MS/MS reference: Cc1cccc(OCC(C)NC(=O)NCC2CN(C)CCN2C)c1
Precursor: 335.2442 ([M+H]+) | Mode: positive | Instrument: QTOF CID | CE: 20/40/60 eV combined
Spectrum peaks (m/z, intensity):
Mass	INTENSITY (%)	Annotation
82.065	6	C5H8N+
84.081	11	C5H10N+
112.100	8	C6H12N2+
125.108	5	C7H13N2+
127.123	15	C7H15N2+
144.150	16	C7H18N3+
170.129	100	C8H16N3O+
335.244	25	C18H31N4O2+
